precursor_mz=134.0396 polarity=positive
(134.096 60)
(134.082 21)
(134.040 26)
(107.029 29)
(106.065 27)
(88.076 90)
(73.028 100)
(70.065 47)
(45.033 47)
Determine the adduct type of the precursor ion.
[M+H-2H2O]+
So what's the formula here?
C8H8FNO2
Give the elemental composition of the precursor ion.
C8H5FN+
Formula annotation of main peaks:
107.029 C7H4F+
What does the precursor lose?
CHN (hydrogen cyanide) to 107.029
Structural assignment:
CNc1ccc(F)cc1C(=O)O
What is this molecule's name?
5-fluoro-2-(methylamino)benzoic acid
MS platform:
Orbitrap ID-X
Which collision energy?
merged NCE 20/30/60
